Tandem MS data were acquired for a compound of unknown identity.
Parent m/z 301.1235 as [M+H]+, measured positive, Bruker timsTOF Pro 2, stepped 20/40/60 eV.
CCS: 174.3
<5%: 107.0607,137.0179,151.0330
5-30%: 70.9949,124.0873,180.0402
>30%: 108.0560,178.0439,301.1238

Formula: C14H16N6S
Smiles: Cc1cc(NCc2csc(-c3ccn(C)n3)n2)nc(C)n1
